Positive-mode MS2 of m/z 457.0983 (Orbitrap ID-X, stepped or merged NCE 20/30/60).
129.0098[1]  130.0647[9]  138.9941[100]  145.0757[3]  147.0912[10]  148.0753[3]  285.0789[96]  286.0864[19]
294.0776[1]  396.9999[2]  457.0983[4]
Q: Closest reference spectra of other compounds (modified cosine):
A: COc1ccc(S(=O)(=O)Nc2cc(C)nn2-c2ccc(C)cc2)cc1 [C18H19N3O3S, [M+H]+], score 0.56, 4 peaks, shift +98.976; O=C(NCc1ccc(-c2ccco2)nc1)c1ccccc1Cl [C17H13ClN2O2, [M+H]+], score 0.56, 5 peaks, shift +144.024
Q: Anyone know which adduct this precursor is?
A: [M+H]+
Q: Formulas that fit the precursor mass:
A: C23H21ClN2O4S (-0.1 ppm), C18H21ClF4N2O3S (+2.8 ppm), C25H22Cl2O4 (+3.3 ppm), C17H26Cl2N2O6S (+4.7 ppm); 188 CHNOPSFCl formulas within 5 ppm
Q: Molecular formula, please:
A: C23H21ClN2O4S
Q: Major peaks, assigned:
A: 285.0789 C16H14ClN2O+; 148.0753 C9H10NO+; 147.0912 C9H11N2+; 138.9941 C7H4ClO+; 130.0647 C9H8N+
Q: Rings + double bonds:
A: 14
Q: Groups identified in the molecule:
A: amide, methoxy, aniline nitrogen, sulfonamide, benzene ring, aryl chloride
Q: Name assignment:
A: 2-chloro-N-[1-(4-methoxybenzenesulfonyl)-1,2,3,4-tetrahydroquinolin-6-yl]benzamide
Q: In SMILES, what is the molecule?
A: COc1ccc(S(=O)(=O)N2CCCc3cc(NC(=O)c4ccccc4Cl)ccc32)cc1
